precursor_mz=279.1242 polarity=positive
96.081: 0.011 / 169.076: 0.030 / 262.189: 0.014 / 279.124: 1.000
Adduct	[M+H-H2O]+
Formula	C16H16N4O2
Fragments	169.076 C11H9N2+
Rdbe	11
Smiles	OC(c1ccccc1)c1cnn(Cc2noc(C3CC3)n2)c1
Instrument	Orbitrap ID-X
Collision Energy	NCE 20%
